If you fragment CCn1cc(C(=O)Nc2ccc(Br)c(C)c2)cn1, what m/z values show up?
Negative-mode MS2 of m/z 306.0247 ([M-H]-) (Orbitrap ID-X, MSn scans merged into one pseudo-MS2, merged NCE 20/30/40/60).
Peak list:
mz,intensity,formula
306.025,852,C13H13BrN3O-
183.976,66,C7H7BrN-
95.061,999,C5H7N2-
78.918,381,Br-
67.030,400,C3H3N2-
65.014,310,C3HN2-
50.003,26,C3N-
40.019,36,
